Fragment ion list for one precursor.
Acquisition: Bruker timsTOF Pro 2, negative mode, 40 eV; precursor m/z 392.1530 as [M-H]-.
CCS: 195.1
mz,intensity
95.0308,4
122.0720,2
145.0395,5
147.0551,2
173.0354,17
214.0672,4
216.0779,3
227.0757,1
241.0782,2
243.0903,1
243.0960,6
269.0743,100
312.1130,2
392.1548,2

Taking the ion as [M-H]-, the neutral mass is 392.1530 + 1.0073 = 393.1603 Da.
Even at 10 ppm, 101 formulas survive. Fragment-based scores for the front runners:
C12H22F2N9O2P +0.2 ppm, 100%
C21H20FN5O2 +0.4 ppm, 100%
C18H21F2N5O3 -2.5 ppm, 100%
C19H25FN3O3P -3.8 ppm, 100%
Tied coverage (C21H20FN5O2 / C18H21F2N5O3). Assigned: C21H20FN5O2 | +0.4 ppm | RDBE 14
Annotated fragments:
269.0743 C15H10FN2O2-, loss of C6H9N3
243.0960 C14H12FN2O-, loss of C7H7N3O
214.0672 C13H9FNO-, loss of C8H10N4O
173.0354 C9H5N2O2-, loss of C12H14FN3
145.0395 C8H5N2O-, loss of C13H14FN3O
95.0308 C6H4F-, loss of C15H15N5O2
Likely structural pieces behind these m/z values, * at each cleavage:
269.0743 *C(=O)NCc1cccc(NC(=O)c2cccc(F)c2)c1
243.0960 *NCc1cccc(NC(=O)c2cccc(F)c2)c1
214.0672 *c1cccc(NC(=O)c2cccc(F)c2)c1
173.0354 *C(=O)NCc1cccc(NC(*)=O)c1
Our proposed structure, O=C(Nc1cccc(CNC(=O)N2CCn3cncc3C2)c1)c1cccc(F)c1, matches the formula C21H20FN5O2.
